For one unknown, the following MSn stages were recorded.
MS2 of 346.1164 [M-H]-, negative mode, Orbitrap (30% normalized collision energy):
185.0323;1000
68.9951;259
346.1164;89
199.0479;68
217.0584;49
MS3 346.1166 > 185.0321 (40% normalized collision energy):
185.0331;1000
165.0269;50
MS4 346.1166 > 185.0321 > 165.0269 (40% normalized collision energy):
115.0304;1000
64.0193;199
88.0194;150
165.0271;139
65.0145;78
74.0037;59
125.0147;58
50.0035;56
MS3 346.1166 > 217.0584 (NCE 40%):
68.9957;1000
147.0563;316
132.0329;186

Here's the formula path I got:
C18H15F3N3O- -(C10H11NO)-> C8H4F3N2- -(FH)-> C8H3F2N2-
- What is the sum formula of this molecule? C18H16F3N3O
- SMILES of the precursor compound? Cc1cc(C)cc(NC(=O)Cn2c(C(F)(F)F)nc3ccccc32)c1
